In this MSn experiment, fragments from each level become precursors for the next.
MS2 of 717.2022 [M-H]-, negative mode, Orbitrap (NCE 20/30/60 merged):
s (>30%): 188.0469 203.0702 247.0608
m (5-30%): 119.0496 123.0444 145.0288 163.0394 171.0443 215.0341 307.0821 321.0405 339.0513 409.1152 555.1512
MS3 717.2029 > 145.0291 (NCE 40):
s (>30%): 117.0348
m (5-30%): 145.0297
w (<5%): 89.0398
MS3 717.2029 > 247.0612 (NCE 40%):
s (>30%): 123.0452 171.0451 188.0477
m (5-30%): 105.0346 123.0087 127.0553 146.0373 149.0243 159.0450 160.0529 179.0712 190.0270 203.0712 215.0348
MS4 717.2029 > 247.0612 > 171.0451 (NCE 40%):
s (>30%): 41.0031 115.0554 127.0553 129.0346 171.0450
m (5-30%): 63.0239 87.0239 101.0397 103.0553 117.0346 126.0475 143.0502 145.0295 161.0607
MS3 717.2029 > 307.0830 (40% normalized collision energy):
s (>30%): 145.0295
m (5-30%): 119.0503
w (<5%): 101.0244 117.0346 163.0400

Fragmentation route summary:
C34H37O17- -(C25H32O15)-> C9H5O2-
C34H37O17- -(C21H26O12)-> C13H11O5- -(C2H4O3)-> C11H7O2-
C34H37O17- -(C19H22O10)-> C15H15O7-
{"formula": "C34H38O17", "class": "Organooxygen compounds", "smiles": "COc1cc(-c2c(C)cc(OC3OC(CO)C(O)C(O)C3O)cc2OC2OC(CO)C(O)C(O)C2OC(=O)C=Cc2ccc(O)cc2)oc(=O)c1", "name": "Aloenin B", "main_family": "Asphodelaceae"}
